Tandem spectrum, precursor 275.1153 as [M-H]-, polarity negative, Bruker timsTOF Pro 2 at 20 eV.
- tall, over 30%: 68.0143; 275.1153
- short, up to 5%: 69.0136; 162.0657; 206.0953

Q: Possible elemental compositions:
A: C13H16N4O3 (+1.2 ppm), C10H20ClF3N2O (+3.4 ppm), C12H21ClN2O3 (-5.4 ppm), C13H19ClF2N2 (+7.6 ppm), C13H16F4N2 (-8.6 ppm); 16 CHNOPSFCl formulas within 10 ppm
Q: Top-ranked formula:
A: C13H16N4O3
Q: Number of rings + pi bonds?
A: 8
Q: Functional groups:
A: amide; pyrazole
Q: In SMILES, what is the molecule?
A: CC1Cc2c(C(=O)NCc3ccon3)n[nH]c2C(C)O1
